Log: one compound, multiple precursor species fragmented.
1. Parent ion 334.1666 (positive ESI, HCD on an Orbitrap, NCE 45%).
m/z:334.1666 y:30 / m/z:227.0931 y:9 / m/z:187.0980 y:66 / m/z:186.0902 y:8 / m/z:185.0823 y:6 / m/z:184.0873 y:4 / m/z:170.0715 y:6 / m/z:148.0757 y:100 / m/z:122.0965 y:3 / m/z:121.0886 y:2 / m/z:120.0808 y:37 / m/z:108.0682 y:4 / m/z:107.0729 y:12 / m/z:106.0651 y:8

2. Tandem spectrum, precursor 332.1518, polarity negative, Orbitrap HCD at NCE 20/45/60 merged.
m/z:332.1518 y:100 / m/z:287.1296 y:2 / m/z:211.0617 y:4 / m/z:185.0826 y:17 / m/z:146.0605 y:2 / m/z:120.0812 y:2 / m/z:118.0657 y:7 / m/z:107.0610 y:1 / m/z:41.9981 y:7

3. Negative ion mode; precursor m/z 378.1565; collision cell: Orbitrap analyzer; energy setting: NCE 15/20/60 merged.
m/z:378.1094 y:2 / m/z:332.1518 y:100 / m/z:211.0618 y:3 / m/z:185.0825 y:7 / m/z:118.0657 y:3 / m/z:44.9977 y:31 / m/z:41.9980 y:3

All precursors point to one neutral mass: 333.1593 from 334.1666 as [M+H]+; 333.1591 from 332.1518 as [M-H]-; 333.1583 from 378.1565 as [M+HCOO]-.
FORMULA: C19H19N5O
FRAGMENTS: from the [M+H]+ precursor, 227.0931 C12H11N4O+, 187.0980 C10H11N4+, 148.0757 C9H10NO+, 120.0808 C8H10N+, 107.0729 C7H9N+
SMILES: Cc1cncc(CCC(=O)Nc2ccc(Nc3ncccn3)cc2)c1
